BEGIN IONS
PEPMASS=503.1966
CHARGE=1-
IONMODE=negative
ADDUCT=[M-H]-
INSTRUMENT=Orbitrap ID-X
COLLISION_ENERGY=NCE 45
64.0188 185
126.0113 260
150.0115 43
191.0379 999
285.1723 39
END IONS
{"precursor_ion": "C27H28ClN6O2-", "formula": "C27H29ClN6O2", "groups": "amide; tertiary amine; aniline nitrogen; nitrile; benzene ring; piperidine; morpholine", "smiles": "Cc1c(C(=O)Nc2ccc(N3CCC(N4CCOCC4)CC3)c(C#N)c2)cnn1-c1ccc(Cl)cc1"}
